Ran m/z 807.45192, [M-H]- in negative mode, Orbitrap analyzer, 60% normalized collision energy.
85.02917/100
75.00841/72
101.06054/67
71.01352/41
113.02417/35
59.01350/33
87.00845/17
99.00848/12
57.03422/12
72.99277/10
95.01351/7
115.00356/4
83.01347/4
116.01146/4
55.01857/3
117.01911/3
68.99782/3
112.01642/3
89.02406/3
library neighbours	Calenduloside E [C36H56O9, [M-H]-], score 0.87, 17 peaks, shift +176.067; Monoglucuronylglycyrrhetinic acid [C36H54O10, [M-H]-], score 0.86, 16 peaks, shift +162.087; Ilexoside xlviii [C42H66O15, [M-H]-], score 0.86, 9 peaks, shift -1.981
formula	C43H68O14
np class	Terpenoids / Triterpenoids / Oleanane triterpenoids
groups	carboxylic acid, ester, alcohol, glycoside
smiles	CCC(C)C(=O)OC1C(O)C2(COC(C)=O)C(O)CC3(C)C(=CCC4C5(C)CCC(OC6OC(C(=O)O)C(O)C(O)C6O)C(C)(CO)C5CCC43C)C2CC1(C)C
name	Gymnemic acid II
main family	Apocynaceae
